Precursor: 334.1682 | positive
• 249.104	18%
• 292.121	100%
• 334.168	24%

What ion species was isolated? [M+H]+. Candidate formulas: C17H24N3O2P (+0.9 ppm), C16H20FN5O2 (+2.5 ppm), C11H21ClFN9 (+5.0 ppm); 38 CHNOPSFCl formulas within 10 ppm. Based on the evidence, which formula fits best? C16H20FN5O2. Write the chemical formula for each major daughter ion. 292.121 C13H15FN5O2+. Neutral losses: C3H6 (propene) to 292.121. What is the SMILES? CC1CCOC1C(=O)Nc1ccc(-c2nnnn2C(C)C)c(F)c1. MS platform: Bruker timsTOF Pro 2. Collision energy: 20 eV. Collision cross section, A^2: 184.1.
